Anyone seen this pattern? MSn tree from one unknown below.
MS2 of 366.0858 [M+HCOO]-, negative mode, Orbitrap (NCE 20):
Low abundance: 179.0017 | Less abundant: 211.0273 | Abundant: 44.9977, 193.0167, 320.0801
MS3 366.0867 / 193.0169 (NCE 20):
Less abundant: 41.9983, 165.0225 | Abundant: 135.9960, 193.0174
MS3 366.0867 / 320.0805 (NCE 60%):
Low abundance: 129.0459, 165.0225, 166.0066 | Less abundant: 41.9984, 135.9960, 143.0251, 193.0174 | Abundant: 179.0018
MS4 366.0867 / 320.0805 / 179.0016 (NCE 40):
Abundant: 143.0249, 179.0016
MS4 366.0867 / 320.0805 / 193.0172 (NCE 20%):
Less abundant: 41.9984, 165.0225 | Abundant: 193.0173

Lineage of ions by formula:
C16H17ClN3O5-, minus C7H11NO4 gives C9H6ClN2O-
C16H17ClN3O5-, minus CH2O2 gives C15H15ClN3O3-, minus C7H11NO2 gives C8H4ClN2O-
C16H17ClN3O5-, minus CH2O2 gives C15H15ClN3O3-, minus C6H9NO2 gives C9H6ClN2O-
Formula: C15H16ClN3O3
Smiles: O=C(Cn1cnc2cc(Cl)ccc2c1=O)NCC1CCCO1
